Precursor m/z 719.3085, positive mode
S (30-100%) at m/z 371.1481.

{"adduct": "[2M+Na]+", "formula": "C20H20N4O2", "precursor_ion": "C40H40N8NaO4+", "fragments": "371.1481 C20H20N4NaO2+", "instrument": "Bruker timsTOF Pro 2", "collision_energy": "20 eV", "ccs": "266.8"}
